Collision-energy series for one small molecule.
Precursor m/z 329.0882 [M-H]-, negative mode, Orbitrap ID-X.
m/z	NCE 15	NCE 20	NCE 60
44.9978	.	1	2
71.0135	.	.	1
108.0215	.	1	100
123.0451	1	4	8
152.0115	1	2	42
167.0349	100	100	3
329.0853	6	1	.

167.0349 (C8H7O4-) dominates at low energy and 108.0215 (C6H4O2-) at high energy.
1. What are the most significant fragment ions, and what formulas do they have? 167.0349 C8H7O4-, 152.0115 C7H4O4-, 108.0215 C6H4O2-
2. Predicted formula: C14H18O9
3. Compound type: Tannins / Hydrolyzable tannins
4. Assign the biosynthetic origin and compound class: Shikimates and Phenylpropanoids; Phenolic acids (C6-C1)
5. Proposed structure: COc1cc(C(=O)O)ccc1OC1OC(CO)C(O)C(O)C1O
6. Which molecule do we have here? VANILLIC ACID 4-BETA-D-GLUCOSIDE
